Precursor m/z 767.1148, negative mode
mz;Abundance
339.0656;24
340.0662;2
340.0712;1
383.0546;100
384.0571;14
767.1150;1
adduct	[2M-H]-
neutral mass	384.0614
formula	C16H17FN2O4S2
instrument	Bruker timsTOF Pro 2
collision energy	20 eV
ccs	249.3
